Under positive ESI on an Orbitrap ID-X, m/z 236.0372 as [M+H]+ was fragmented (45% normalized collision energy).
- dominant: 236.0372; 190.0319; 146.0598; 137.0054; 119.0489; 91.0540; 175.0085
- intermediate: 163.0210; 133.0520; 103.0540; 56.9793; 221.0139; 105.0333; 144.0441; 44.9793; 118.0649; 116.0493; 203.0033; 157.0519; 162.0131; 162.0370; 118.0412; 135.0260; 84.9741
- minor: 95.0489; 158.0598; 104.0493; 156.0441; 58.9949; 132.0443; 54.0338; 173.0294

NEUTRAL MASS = 235.0303
PRECURSOR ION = C11H10NO3S+
FRAGMENTS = 221.0139 C10H7NO3S+; 203.0033 C10H5NO2S+; 190.0319 C10H8NOS+; 175.0085 C9H5NOS+; 162.0370 C9H8NS+; 105.0333 C7H5O+; 95.0489 C6H7O+; 91.0540 C7H7+
NEUTRAL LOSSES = CH3 (a methyl radical) to 221.0139; CH2O2 (formic acid (or H2O + CO)) to 190.0319
FORMULA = C11H9NO3S
RDBE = 8
GROUPS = carboxylic acid; methoxy; benzene ring; thiazole
SMILES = COc1ccccc1-c1nc(C(=O)O)cs1
